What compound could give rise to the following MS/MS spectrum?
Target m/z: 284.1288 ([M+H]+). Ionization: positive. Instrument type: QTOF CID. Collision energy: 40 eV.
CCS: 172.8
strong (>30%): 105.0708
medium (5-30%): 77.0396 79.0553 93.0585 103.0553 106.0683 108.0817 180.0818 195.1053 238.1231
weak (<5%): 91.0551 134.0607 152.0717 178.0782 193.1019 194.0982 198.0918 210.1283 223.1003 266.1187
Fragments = 195.1053 C14H13N+; 108.0817 C7H10N+; 105.0708 C8H9+; 93.0585 C6H7N+; 77.0396 C6H5+
Formula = C17H17NO3
Rdbe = 10
Smiles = Cc1ccc(NC(=O)Cc2cccc(C)c2)cc1C(=O)O
